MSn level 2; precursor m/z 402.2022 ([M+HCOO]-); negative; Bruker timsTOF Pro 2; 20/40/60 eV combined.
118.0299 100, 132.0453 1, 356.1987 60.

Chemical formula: C20H27N3O3
Major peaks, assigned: 356.1987 C20H26N3O3-, 118.0299 C7H4NO-
Best-matching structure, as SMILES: N#Cc1ccccc1OCC(=O)NCC1(N2CCOCC2)CCCCC1
